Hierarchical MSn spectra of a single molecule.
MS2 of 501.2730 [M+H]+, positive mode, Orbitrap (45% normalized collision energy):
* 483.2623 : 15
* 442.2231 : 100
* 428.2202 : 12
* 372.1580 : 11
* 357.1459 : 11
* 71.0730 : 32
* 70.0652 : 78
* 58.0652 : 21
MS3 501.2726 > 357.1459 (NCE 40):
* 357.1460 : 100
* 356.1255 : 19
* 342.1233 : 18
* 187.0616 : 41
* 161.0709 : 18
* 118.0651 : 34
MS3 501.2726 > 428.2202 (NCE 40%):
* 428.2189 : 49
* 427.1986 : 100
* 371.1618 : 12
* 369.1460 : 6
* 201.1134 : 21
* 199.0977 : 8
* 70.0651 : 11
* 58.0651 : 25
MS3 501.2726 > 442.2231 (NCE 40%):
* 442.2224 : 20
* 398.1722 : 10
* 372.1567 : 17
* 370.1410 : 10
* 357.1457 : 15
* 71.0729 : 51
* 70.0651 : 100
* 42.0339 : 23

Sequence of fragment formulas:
C27H33N8O2+ -(C7H16N2O)-> C20H17N6O+
C27H33N8O2+ -(C3H7NO)-> C24H26N7O+
formula: C27H32N8O2
smiles: C=CCn1c(=O)c2cnc(Nc3ccc(N4CCN(C)CC4)cc3)nc2n1-c1cccc(C(C)(C)O)n1
